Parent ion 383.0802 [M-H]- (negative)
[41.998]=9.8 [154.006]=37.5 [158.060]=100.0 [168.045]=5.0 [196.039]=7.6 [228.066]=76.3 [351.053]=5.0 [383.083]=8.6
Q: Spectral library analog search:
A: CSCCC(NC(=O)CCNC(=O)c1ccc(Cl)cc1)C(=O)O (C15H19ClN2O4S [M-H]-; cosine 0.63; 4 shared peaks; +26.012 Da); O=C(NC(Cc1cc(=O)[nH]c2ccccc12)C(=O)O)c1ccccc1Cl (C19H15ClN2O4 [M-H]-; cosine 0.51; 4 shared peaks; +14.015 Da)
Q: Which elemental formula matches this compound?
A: C20H17ClN2O4
Q: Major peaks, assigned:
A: 351.053 C19H12ClN2O3-, 228.066 C13H10NO3-, 196.039 C12H6NO2-, 168.045 C11H6NO-, 154.006 C7H5ClNO-, 41.998 CNO-
Q: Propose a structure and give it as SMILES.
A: c12ccccc1c(CC(NC(=O)c1ccc(Cl)cc1)C(=O)OC)cc(=O)[nH]2
Q: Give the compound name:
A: Rebamipide methyl ester
Q: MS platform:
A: Orbitrap ID-X
Q: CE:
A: merged NCE 20/30/60
